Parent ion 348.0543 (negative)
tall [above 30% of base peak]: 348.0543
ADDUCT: [M-H]-
CANDIDATE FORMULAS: C18H12N3O3P (-0.1 ppm), C19H12ClN3O2 (-0.7 ppm), C11H22Cl2NO5P (+0.9 ppm), C14H13Cl2N7 (+1.8 ppm), C13H13F2NO8 (+1.9 ppm); 47 CHNOPSFCl formulas within 5 ppm
FORMULA: C19H12ClN3O2
INSTRUMENT: Orbitrap ID-X
COLLISION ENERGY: NCE 20%
